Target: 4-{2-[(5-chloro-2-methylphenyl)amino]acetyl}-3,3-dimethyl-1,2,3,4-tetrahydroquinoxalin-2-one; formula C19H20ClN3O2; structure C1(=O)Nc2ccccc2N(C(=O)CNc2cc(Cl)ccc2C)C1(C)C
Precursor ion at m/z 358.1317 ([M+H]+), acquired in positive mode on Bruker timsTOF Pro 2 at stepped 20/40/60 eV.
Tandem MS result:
strong (>30%): 154.042 [C8H9ClN+]
medium (5-30%): 91.055 [C7H7+] 125.016 [C7H6Cl+] 149.108 [C9H13N2+] 177.103 [C10H13N2O+]
weak (<5%): 118.066 [C8H8N+]
